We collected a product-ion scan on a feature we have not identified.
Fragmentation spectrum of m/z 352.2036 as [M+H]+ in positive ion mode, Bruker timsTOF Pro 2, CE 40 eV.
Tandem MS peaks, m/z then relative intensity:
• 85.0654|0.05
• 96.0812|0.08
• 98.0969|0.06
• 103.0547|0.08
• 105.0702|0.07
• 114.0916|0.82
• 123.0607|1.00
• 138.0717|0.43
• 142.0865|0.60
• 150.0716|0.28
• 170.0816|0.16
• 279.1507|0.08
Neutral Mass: 351.1958
Precursor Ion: C18H27FN3O3+
Fragments: 279.1507 C15H20FN2O2+, 170.0816 C8H12NO3+, 150.0716 C9H9FN+, 142.0865 C7H12NO2+, 138.0717 C8H9FN+, 123.0607 C8H8F+, 114.0916 C6H12NO+, 96.0812 C6H10N+
Formula: C18H26FN3O3
Rdbe: 7
Groups: amide; lactam; alcohol; tertiary amine; benzene ring; aryl fluoride
Smiles: N(C)(C)Cc1cc(CNC(=O)CN2CCCCC(O)C2=O)ccc1F
Name: N-({3-[(dimethylamino)methyl]-4-fluorophenyl}methyl)-2-(3-hydroxy-2-oxoazepan-1-yl)acetamide
